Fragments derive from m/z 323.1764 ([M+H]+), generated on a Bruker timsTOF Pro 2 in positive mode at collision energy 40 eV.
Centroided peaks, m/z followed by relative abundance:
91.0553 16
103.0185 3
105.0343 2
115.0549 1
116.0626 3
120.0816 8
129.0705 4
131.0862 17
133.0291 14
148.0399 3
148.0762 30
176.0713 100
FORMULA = C20H22N2O2
SMILES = CN(C)C(=O)c1cccc(C(=O)N2CCCC2c2ccccc2)c1
NAME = N,N-dimethyl-3-(2-phenylpyrrolidine-1-carbonyl)benzamide
